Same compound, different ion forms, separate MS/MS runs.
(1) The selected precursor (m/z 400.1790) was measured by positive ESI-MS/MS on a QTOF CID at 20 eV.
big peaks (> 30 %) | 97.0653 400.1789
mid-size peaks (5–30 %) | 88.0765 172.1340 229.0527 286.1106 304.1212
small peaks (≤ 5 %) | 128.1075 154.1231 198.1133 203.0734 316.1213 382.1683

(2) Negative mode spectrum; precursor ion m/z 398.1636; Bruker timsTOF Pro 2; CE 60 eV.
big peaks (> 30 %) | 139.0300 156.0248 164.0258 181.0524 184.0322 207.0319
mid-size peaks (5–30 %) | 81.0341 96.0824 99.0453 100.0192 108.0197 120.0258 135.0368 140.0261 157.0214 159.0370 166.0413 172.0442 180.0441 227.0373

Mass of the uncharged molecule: 399.1717 from 400.1790 as [M+H]+; 399.1709 from 398.1636 as [M-H]-.
1. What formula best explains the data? C20H22FN5O3
2. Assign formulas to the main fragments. from the [M+H]+ precursor, 304.1212 C14H15FN5O2+; 286.1106 C14H13FN5O+; 229.0527 C11H6FN4O+; 172.1340 C9H18NO2+; 97.0653 C6H9O+
3. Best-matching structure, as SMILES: CC1CN(C(=O)Nc2ccn(-c3ccc(C#N)cc3F)n2)CC2(CCOC2C)O1
